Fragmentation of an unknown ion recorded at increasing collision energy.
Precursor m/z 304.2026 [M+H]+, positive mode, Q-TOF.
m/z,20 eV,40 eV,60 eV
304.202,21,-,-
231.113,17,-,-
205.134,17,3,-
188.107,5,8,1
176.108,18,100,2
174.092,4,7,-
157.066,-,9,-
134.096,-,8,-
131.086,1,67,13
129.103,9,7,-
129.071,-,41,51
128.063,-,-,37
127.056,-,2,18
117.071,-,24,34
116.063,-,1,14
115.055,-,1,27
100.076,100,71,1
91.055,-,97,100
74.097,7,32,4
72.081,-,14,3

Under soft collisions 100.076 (C5H10NO+) leads; under hard collisions 91.055 (C7H7+) leads.
{"formula": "C17H25N3O2", "smiles": "CC(C)N(C)C(=O)NCC1CC(=O)N(C)C1c1ccccc1"}
